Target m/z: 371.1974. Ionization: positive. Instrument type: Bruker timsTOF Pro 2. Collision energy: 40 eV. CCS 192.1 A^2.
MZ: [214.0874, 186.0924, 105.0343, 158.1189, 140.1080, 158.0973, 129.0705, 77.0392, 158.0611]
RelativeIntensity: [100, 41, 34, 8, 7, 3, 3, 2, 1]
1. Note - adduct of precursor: [M+H]+
2. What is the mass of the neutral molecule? 370.1893
3. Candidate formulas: C18H33ClF2OS (-2.0 ppm), C21H26N2O4 (+2.3 ppm), C15H28F2N2O6 (-3.8 ppm); 59 CHNOPSFCl formulas within 10 ppm
4. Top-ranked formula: C21H26N2O4
5. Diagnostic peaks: 77.0392 = phenyl
6. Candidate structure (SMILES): O=C(O)CCC1CCCCN1C(=O)CCCc1ncc(-c2ccccc2)o1
